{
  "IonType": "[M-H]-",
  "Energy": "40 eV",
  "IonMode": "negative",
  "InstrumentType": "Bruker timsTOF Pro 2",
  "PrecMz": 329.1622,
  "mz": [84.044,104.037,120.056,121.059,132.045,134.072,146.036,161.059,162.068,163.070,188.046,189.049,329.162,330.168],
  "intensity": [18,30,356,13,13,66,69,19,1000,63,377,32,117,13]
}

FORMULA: C17H22N4O3
SMILES: c1c(-c2ccc(C)o2)n[nH]c1NC(=O)C(C(C)C)N1CCCC1=O
